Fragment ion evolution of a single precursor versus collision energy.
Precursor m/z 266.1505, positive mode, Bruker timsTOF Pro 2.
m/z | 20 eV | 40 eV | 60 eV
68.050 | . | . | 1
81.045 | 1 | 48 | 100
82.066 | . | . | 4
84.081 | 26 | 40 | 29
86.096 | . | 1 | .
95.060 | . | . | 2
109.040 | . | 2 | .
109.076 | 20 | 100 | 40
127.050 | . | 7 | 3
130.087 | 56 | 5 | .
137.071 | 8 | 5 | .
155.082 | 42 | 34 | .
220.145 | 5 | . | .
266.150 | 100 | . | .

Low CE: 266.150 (C13H20N3O3+) most intense. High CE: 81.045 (C4H5N2+) most intense.
- Anyone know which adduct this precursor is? [M+H]+
- Assigned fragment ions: 130.087 C6H12NO2+; 109.076 C6H9N2+; 84.081 C5H10N+; 81.045 C4H5N2+
- What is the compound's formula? C13H19N3O3
- Structure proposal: CCn1cc(CC(=O)N2CCCCC2C(=O)O)cn1
- What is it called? (2R)-1-[2-(1-ethyl-1H-pyrazol-4-yl)acetyl]piperidine-2-carboxylic acid
